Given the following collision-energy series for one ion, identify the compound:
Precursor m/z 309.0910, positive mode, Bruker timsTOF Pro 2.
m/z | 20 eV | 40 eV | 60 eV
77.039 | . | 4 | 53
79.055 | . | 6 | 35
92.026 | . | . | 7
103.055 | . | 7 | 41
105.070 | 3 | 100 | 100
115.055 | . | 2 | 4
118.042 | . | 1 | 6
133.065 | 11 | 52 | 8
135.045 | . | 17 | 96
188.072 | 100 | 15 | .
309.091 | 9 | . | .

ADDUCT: [M+H]+
FORMULA: C14H16N2O4S
SMILES: C1CN(Cc2ncc(-c3ccccc3OC)o2)S(=O)(=O)C1
